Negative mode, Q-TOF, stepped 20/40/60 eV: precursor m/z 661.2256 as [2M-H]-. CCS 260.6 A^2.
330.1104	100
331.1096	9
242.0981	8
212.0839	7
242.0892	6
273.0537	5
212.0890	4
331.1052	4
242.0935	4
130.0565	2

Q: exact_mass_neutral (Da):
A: 331.1168
Q: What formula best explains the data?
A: C16H17N3O5
Q: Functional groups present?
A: carboxylic acid, amide, methoxy, benzene ring, morpholine, pyrazole
Q: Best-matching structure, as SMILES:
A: COc1ccc(-c2n[nH]cc2C(=O)N2CCOC(C(=O)O)C2)cc1
